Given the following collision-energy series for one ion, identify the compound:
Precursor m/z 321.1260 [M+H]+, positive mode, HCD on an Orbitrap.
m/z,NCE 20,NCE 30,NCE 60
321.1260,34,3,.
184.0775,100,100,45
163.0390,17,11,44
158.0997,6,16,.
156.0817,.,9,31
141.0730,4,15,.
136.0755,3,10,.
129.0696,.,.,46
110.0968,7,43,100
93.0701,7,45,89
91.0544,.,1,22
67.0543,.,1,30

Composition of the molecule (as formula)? C16H20N2O3S. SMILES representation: CSC1CC2CCC(C1)N2C(=O)Nc1ccc2c(c1)OCO2.
